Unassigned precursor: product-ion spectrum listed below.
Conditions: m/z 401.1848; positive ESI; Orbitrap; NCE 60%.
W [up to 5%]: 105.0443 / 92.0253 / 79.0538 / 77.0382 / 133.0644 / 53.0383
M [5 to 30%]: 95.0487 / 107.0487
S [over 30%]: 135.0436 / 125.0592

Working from [M+H]+: M = 401.1848 - 1.0073 = 400.1775 Da.
How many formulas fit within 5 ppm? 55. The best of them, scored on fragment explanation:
C20H24F4N2O2 +0.3 ppm, 100%
C19H25N6O2P -0.3 ppm, 100%
C25H24N2O3 -2.9 ppm, 100%
Candidate C25H24N2O3 preferred (-2.9 ppm, RDBE 15); candidates such as C20H24F4N2O2 achieve the same coverage only with more heteroatom kinds.
Subformula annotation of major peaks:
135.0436 C8H7O2+, loss of C17H18N2O; methylenedioxybenzyl or methoxybenzoyl
107.0487 C7H7O+, loss of C18H18N2O2
95.0487 C6H7O+, loss of C19H18N2O2
92.0253 C6H4O+, loss of C19H21N2O2
Matched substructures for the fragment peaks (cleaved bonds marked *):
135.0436 *C(=O)c1cccc(OC)c1
The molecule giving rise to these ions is COc1ccc(C(CNC(=O)c2cccc(OC)c2)c2c[nH]c3ccccc23)cc1 (C25H24N2O3).
